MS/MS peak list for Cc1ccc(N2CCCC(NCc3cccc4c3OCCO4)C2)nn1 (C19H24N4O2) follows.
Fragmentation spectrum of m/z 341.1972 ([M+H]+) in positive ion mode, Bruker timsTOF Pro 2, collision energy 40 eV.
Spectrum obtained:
# DOMINANT [30-100%]
149.060, 176.119
# INTERMEDIATE [5-30%]
122.072, 148.088
# MINOR [0-5%]
93.070, 77.039, 91.054, 103.054, 121.065, 98.097, 105.034
